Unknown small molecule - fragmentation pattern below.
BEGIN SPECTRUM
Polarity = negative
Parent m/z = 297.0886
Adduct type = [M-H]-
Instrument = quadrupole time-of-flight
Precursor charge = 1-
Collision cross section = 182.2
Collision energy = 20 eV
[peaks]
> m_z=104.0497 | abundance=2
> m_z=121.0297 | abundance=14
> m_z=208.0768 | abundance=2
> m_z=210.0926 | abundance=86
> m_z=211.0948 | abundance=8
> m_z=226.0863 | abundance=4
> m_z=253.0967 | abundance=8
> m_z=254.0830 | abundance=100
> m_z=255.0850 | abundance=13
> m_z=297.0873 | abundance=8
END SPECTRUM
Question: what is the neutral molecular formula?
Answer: C16H14N2O4
Question: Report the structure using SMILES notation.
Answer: C(=O)(NC(C(N)=O)c1ccccc1)c1ccc(C(=O)O)cc1
